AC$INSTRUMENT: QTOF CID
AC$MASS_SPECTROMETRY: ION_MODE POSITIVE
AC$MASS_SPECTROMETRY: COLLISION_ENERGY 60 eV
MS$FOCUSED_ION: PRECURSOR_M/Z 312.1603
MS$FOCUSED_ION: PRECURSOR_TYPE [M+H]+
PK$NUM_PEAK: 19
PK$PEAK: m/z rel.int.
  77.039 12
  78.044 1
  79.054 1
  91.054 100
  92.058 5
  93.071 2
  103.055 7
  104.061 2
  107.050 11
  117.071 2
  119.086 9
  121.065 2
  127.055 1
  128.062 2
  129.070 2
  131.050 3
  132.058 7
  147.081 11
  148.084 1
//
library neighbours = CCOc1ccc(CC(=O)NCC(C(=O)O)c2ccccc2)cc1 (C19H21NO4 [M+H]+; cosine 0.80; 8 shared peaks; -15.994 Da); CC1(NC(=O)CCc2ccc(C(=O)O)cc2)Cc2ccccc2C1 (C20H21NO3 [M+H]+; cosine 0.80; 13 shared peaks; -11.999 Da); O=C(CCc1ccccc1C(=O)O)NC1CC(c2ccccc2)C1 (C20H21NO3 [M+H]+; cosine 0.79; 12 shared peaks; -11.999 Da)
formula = C19H21NO3
fragments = 147.081 C10H11O+; 91.054 C7H7+; 77.039 C6H5+
rdbe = 10
smiles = CC1(C(=O)NCCc2cccc(O)c2)CCOc2ccccc21
